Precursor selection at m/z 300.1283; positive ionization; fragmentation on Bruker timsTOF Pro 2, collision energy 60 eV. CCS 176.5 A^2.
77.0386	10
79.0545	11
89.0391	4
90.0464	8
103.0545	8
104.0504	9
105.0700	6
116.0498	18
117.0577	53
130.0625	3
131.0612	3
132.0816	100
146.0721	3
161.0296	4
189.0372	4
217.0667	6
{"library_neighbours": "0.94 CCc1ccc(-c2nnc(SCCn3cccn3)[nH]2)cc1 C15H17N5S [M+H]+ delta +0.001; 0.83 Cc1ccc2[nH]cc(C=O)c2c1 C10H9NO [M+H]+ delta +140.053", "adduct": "[M+H]+", "candidate_formulas": "C16H23Cl2N (+0.9 ppm), C15H17N5S (+1.9 ppm), C14H21NO4S (+6.3 ppm), C17H18ClN3 (+7.0 ppm), C8H22N5O3PS (+9.8 ppm); 30 CHNOPSFCl formulas within 10 ppm", "formula": "C15H17N5S", "diagnostic_ions": "77.0386 = phenyl", "groups": "thioether, benzene ring, imidazole", "smiles": "CCc1ccc(-c2nnc(SCCn3ccnc3)[nH]2)cc1", "name": "3-(4-ethylphenyl)-5-{[2-(1H-imidazol-1-yl)ethyl]sulfanyl}-4H-1,2,4-triazole"}
